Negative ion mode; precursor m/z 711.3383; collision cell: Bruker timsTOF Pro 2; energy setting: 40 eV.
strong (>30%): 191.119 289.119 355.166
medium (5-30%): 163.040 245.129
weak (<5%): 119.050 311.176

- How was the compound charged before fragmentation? [2M-H]-
- Exact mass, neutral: 356.1736
- Provide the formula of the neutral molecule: C20H24N2O4
- Formula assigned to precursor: C40H47N4O8-
- Fragment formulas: 355.166 C20H23N2O4-, 289.119 C15H17N2O4-, 191.119 C11H15N2O-
- RDBE: 10
- Structural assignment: C(=O)(O)C1C2C=CC(C2)C1C(=O)Nc1ccc(C(=O)NCC(C)C)cc1
